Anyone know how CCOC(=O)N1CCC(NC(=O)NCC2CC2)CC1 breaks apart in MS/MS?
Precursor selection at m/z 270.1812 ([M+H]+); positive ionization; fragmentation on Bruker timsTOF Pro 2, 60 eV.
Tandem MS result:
# M/Z;INTENSITY;Annotation
67.0405;3;C4H5N+
67.0542;3;C5H7+
68.0497;6;C4H6N+
82.0650;15;C5H8N+
84.0809;100;C5H10N+
127.0861;3;C6H11N2O+
128.0718;3;C6H10NO2+
